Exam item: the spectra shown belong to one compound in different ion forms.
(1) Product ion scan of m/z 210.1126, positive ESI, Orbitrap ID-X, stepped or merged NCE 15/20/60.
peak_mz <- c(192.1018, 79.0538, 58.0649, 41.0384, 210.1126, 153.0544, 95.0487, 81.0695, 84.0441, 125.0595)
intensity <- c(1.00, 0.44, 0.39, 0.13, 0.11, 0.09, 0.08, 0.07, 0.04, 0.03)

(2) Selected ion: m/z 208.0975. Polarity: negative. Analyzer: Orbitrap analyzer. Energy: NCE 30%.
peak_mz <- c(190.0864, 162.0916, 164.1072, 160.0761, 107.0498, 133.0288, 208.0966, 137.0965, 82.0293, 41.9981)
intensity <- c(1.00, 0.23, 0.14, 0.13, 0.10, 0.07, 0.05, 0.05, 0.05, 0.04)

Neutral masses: 209.1053 from 210.1126 as [M+H]+, 209.1048 from 208.0975 as [M-H]-.
Formula: C11H15NO3
Determine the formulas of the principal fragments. from the [M-H]- precursor, 190.0864 C11H12NO2-, 164.1072 C10H14NO-, 162.0916 C10H12NO-, 160.0761 C10H10NO-, 107.0498 C7H7O-
Annotated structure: O=C(O)C1CC=CCC1C(=O)NC1CC1
